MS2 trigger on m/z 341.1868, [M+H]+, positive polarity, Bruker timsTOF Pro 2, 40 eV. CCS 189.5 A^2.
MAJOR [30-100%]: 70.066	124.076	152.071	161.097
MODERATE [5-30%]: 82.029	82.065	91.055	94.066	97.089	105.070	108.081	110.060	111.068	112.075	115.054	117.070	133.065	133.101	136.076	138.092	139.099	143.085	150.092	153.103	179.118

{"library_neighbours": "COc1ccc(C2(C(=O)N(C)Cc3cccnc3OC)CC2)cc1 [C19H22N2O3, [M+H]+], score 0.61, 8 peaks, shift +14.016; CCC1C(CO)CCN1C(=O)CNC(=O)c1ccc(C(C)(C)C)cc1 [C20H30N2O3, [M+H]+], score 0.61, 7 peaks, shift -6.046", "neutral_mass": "340.1787", "formula": "C20H24N2O3", "precursor_ion": "C20H25N2O3+", "fragments": "179.118 C10H15N2O+, 161.097 C11H13O+, 153.103 C8H13N2O+, 139.099 C8H13NO+, 124.076 C7H10NO+, 117.070 C9H9+, 105.070 C8H9+, 70.066 C4H8N+", "smiles": "Cc1cc(C2CCCN2C(=O)C(C)Oc2ccc3c(c2)CCC3)on1"}
